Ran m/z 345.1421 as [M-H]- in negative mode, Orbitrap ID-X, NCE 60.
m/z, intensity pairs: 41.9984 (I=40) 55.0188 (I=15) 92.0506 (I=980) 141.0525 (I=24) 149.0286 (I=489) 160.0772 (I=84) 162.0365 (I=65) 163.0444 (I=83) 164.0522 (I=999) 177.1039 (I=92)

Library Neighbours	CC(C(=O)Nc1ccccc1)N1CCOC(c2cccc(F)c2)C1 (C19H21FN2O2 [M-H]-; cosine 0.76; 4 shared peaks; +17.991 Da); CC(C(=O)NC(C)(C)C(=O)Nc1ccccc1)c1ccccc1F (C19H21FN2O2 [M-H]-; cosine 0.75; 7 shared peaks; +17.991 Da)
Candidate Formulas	C19H20F2N2O2 (+0.3 ppm), C12H28FN2O4PS (+0.7 ppm), C20H24FO2P (-1.2 ppm); 32 CHNOPSFCl formulas within 5 ppm
Formula	C19H20F2N2O2
Fragments	164.0522 C9H7FNO-; 149.0286 C8H4FNO-; 92.0506 C6H6N-
Smiles	CC(C(=O)NC(C)(C)C(=O)Nc1ccccc1)c1c(F)cccc1F
